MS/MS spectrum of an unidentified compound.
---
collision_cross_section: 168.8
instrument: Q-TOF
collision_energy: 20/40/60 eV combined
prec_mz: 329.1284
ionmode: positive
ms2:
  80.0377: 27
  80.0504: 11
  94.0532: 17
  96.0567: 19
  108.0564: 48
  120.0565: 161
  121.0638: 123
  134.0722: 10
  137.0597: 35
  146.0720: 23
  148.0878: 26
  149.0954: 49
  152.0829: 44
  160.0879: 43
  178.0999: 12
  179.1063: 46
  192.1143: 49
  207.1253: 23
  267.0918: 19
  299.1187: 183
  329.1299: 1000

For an [M+H]+ ion, the uncharged species has mass 329.1284 - 1.0073 = 328.1211 Da.
59 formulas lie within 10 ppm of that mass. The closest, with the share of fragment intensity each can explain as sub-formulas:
C21H16N2O2 -0.2 ppm, 100%
C11H14F2N8O2 +1.1 ppm, 100%
C13H20N4O4S +1.8 ppm, 100%
Tie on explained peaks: C13H20N4O4S vs C21H16N2O2. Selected C13H20N4O4S at +1.8 ppm, RDBE 6.
Fragment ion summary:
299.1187 C12H19N4O3S+, loss of formaldehyde (CH2O)
192.1143 C10H14N3O+, loss of C3H7NO3S
160.0879 C9H10N3+, loss of C4H11NO4S
152.0829 C7H10N3O+, loss of C6H11NO3S
120.0565 C6H6N3+, loss of C7H15NO4S
108.0564 C5H6N3+, loss of C8H15NO4S
Structural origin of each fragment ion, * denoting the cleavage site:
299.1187 *C1CC(CNS(=O)(=O)C2COC2)N(c2ccncn2)C1
192.1143 *CC1CC(OC)CN1c1ccncn1
160.0879 *CC1CC(*)CN1c1ccncn1
152.0829 *C(CN(*)c1ccncn1)OC
Answer: N-{[(2R,4R)-4-methoxy-1-(pyrimidin-4-yl)pyrrolidin-2-yl]methyl}oxetane-3-sulfonamide; C13H20N4O4S; COC1CC(CNS(=O)(=O)C2COC2)N(c2ccncn2)C1
